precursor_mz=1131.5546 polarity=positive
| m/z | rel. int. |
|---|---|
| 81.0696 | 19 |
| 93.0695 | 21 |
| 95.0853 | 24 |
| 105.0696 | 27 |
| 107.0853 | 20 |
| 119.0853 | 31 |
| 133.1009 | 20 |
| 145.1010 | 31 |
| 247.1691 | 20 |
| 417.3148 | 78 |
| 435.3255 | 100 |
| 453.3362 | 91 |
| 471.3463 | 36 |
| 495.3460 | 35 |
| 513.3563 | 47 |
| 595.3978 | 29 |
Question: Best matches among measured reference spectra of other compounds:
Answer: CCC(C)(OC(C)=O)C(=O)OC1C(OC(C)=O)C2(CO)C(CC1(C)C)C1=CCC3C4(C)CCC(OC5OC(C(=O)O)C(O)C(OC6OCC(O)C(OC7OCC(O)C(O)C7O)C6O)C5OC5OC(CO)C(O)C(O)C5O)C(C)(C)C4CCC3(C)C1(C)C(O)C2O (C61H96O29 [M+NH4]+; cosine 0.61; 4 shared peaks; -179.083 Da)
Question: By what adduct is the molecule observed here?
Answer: [M+H]+
Question: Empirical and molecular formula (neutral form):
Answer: C55H86O24
Question: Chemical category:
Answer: Terpene glycosides
Question: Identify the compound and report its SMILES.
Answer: CC=C(C)C(=O)OC1C(O)C2(COC(C)=O)C(O)CC3(C)C(=CCC4C5(C)CCC(OC6OC(C(=O)O)C(OC7OC(CO)C(O)C(O)C7O)C(O)C6OC6OC(CO)C(O)C(O)C6O)C(C)(CO)C5CCC43C)C2CC1(C)C
Question: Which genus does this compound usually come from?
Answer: Aesculus
Question: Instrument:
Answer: Orbitrap ID-X
Question: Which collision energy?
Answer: NCE 15/20/60 merged
